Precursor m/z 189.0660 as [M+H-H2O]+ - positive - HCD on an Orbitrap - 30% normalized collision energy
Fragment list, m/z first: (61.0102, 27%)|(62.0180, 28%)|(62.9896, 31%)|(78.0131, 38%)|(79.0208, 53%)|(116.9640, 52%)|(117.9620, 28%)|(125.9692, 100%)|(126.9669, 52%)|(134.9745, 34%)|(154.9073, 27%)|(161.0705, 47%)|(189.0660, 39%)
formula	C10H10N2O3
smiles	CC1(C(=O)O)CC(=O)N=C2C=CC=CN21
